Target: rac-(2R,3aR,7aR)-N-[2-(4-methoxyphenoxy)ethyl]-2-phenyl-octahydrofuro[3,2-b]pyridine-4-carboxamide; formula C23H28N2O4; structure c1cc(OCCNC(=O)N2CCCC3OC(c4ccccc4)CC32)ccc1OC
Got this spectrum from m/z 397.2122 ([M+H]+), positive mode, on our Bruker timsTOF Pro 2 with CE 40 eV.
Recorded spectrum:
82.0653/0.085;100.0761/1.000;105.0341/0.140;169.0980/0.136;184.1128/0.168
185.0966/0.094;202.1231/0.570
